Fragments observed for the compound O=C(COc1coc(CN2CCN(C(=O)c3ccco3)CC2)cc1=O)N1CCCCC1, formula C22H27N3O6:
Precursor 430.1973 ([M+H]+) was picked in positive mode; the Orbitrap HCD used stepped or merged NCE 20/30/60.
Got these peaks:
ProductMz Relative  annotation
=============================
95.0123   30        C5H3O2+
138.0545  16        C7H8NO2+
164.0701  15        C9H10NO2+
178.0734  7         C9H10N2O2+
204.0889  8         C11H12N2O2+
317.1129  15        C16H17N2O5+
345.1077  100       C17H17N2O6+
430.1975  9         C22H28N3O6+
